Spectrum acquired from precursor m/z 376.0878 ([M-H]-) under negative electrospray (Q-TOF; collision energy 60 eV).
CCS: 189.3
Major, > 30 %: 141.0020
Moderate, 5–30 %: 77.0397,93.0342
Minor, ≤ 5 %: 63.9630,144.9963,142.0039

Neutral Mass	377.0933
Precursor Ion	C18H18NO6S-
Fragments	141.0020 C6H5O2S-; 93.0342 C6H5O-; 77.0397 C6H5-
Formula	C18H19NO6S
Rdbe	10
Groups	carboxylic acid, amide, sulfone, benzene ring, piperidine, furan
Smiles	c1ccccc1S(=O)(=O)Cc1ccoc1C(=O)N1CCCC(C(=O)O)C1
